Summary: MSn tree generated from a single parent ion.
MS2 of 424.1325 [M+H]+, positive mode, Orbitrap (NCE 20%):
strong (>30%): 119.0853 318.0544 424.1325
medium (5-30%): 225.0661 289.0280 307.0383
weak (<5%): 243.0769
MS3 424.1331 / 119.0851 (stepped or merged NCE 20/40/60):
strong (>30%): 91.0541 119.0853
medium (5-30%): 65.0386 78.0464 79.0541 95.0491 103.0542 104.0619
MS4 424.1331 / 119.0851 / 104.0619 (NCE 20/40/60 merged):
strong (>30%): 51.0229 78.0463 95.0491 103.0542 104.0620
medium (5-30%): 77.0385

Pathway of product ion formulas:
C22H22N3O4S+, minus C13H11N3O4S gives C9H11+, minus CH3 gives C8H8+
Question: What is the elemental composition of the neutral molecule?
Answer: C22H21N3O4S
Question: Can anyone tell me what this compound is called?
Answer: N-(3,4-dimethylbenzyl)-11-methyl-10-oxo-10,11-dihydropyrido[3,2-b][1,4]benzoxazepine-8-sulfonamide
Question: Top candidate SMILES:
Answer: Cc1ccc(CNS(=O)(=O)c2ccc3c(c2)C(=O)N(C)c2ncccc2O3)cc1C
